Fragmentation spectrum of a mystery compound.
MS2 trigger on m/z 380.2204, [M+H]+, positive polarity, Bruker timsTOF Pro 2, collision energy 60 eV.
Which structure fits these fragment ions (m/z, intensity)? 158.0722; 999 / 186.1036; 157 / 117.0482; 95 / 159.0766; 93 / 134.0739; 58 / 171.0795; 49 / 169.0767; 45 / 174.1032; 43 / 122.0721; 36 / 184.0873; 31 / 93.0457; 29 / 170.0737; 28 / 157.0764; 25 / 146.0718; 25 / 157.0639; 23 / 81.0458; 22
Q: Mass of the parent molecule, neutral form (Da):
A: 379.2121
Q: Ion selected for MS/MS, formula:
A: C20H26N7O+
Q: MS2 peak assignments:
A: 186.1036 C11H12N3+, 169.0767 C11H9N2+, 158.0722 C9H8N3+
Q: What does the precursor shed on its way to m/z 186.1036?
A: C9H14N4O
Q: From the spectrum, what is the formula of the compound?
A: C20H25N7O
Q: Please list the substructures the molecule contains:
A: amide, aniline nitrogen, nitrile, pyridine, pyrrolidine, pyrimidine
Q: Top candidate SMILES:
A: Cc1cc(C#N)cc(NC2CCN(c3nc(C(=O)N(C)C)nc(C)c3C)C2)n1
